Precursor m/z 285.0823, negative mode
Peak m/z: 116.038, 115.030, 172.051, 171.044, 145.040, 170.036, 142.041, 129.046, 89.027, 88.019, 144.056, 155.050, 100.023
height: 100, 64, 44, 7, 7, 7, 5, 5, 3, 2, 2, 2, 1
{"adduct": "[M-H]-", "neutral_mass": "286.0888", "formula": "C14H14N4OS", "fragments": "172.051 C9H6N3O-; 171.044 C9H5N3O-; 170.036 C9H4N3O-; 145.040 C8H5N2O-; 142.041 C8H4N3-; 129.046 C8H5N2-; 116.038 C7H4N2-; 115.030 C7H3N2-", "smiles": "Cc1ncc(CN(C)C(=O)c2ccc3[nH]cnc3c2)s1", "instrument": "Bruker timsTOF Pro 2", "collision_energy": "60 eV", "ccs": "170.5"}
